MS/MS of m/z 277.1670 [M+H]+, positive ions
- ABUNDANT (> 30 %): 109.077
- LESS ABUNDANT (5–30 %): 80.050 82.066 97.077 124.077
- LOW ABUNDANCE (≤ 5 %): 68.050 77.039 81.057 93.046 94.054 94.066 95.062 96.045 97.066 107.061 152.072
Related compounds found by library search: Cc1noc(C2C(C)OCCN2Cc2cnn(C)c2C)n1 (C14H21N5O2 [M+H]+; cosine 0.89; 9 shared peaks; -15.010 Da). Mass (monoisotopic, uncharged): 276.1586. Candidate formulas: C13H25ClN2O2 (-2.7 ppm), C14H20N4O2 (+4.0 ppm), C11H24N4O2S (-8.2 ppm), C9H18F2N8 (-9.1 ppm); 10 CHNOPSFCl formulas within 10 ppm. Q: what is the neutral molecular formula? C14H20N4O2. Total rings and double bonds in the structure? 7. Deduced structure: Cc1c(CNC(=O)c2ncoc2C(C)(C)C)cnn1C. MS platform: Bruker timsTOF Pro 2. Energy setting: 60 eV. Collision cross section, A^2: 173.4.
